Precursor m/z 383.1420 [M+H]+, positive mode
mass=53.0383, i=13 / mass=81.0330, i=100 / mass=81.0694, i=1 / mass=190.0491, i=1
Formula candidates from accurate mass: C21H22N2O3S (-1.0 ppm), C9H22F3N6O5P (+1.5 ppm), C10H24F2N4O7S (+3.5 ppm); 62 CHNOPSFCl formulas within 5 ppm. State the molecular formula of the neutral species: C21H22N2O3S. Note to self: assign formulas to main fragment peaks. 81.0330 C5H5O+, 53.0383 C4H5+. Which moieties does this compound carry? amide, thioether, benzene ring, piperidine, furan. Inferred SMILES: O=C(c1cc(-c2ccccc2)on1)N1CCC(CSCc2ccco2)CC1. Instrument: Orbitrap ID-X. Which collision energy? NCE 60%.
